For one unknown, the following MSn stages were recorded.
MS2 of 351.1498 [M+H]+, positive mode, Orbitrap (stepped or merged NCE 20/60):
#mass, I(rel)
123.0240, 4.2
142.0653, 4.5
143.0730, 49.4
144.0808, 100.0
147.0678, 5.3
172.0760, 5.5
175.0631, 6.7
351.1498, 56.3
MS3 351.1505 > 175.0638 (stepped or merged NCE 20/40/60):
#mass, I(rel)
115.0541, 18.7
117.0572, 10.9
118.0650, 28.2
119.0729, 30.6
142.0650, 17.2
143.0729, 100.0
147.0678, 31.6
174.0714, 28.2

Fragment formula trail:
C21H20FN2O2+ -(C11H11FN)-> C10H9NO2+
Based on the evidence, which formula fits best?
C21H19FN2O2
Report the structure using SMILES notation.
Cc1cc(C(=O)N2CCC(O)(c3ccc(F)cc3)C2)c2ccccc2n1
